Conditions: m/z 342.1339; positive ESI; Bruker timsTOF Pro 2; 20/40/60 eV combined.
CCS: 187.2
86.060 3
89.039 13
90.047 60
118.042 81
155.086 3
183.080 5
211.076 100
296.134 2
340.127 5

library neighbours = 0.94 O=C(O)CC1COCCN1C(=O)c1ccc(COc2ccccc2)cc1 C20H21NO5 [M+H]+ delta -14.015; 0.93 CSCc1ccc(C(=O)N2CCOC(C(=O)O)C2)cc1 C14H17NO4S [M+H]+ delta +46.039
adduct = [M+H]+
neutral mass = 341.1263
formula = C19H19NO5
smiles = C(Oc1ccccc1)c1ccc(C(=O)N2CCOCC2C(=O)O)cc1
name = 4-[4-(phenoxymethyl)benzoyl]morpholine-3-carboxylic acid
